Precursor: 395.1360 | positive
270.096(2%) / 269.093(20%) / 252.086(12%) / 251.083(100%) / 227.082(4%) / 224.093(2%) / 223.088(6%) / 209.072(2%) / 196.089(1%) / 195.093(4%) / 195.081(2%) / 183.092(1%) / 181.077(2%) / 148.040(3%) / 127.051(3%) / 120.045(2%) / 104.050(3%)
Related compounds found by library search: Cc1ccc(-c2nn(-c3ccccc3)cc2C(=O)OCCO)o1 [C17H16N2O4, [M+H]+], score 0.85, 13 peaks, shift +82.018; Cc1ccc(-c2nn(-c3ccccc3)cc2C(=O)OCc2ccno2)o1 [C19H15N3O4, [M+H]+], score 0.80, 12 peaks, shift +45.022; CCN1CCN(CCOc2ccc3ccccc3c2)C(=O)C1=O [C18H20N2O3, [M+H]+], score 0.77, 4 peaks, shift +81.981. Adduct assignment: [M+H]+. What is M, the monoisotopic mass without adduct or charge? 394.1277. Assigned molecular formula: C20H18N4O5. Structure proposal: Cc1ccc(-c2nn(-c3ccccc3)cc2C(=O)OCC(=O)N2CCNC2=O)o1. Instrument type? Bruker timsTOF Pro 2. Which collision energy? 40 eV. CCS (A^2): 201.6.
